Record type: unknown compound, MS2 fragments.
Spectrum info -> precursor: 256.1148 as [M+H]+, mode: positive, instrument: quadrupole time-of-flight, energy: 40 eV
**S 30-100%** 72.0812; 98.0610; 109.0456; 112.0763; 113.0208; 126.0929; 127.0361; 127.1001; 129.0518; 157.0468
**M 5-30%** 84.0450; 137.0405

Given [M+H]+, one obtains M = 256.1148 - 1.0073 = 255.1075 Da.
15 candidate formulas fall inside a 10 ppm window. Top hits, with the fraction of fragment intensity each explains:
C13H15F2NO2 +1.7 ppm, 100%
C8H13N7O3 -1.8 ppm, 87%
C6H12F3N7O +7.8 ppm, 75%
Consensus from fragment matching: C13H15F2NO2 (+1.7 ppm error, RDBE 6).
How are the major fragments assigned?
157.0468 C8H7F2O+, loss of C5H9NO
129.0518 C7H7F2+, loss of C6H9NO2
127.1001 C7H13NO+, loss of C6H3F2O
127.0361 C7H5F2+, loss of C6H11NO2
112.0763 C6H10NO+, loss of C7H6F2O
Bond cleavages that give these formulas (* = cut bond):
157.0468 *C(C)Oc1ccc(F)c(F)c1
127.1001 *C(C)C(=O)NCC1CC1
112.0763 *C(*)C(=O)NCC1CC1
Answer: C13H15F2NO2, CC(Oc1ccc(F)c(F)c1)C(=O)NCC1CC1
